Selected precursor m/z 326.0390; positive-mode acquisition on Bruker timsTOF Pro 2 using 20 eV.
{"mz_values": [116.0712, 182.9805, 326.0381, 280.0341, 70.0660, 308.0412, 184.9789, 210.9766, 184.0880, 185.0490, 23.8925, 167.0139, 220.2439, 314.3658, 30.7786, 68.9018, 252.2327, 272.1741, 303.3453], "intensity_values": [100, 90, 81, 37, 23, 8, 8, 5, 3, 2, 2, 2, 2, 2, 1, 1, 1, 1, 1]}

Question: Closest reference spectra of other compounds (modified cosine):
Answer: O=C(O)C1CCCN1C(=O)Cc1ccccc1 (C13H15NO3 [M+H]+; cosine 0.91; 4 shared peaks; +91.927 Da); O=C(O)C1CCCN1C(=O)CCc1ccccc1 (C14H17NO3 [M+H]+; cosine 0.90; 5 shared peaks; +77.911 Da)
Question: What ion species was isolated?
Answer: [M+H]+
Question: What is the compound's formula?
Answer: C14H16BrNO3
Question: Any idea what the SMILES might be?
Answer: O=C(O)C1CCCN1C(=O)CCc1ccccc1Br
